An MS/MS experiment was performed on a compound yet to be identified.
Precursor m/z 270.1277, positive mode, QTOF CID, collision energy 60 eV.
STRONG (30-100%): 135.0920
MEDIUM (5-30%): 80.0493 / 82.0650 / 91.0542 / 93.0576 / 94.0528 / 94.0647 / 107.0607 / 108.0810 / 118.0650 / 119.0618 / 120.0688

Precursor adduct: [M+H]+
neutral_monoisotopic_mass: 269.1198
What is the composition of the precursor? C12H20N3O2S+
Neutral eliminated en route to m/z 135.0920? C4H9NO2S
Formula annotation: C12H19N3O2S
What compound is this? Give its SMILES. c1c(CN(C)S(=O)(=O)C2CC2)nc2n1CCCC2
Can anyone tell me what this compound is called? N-({5H,6H,7H,8H-imidazo[1,2-a]pyridin-2-yl}methyl)-N-methylcyclopropanesulfonamide
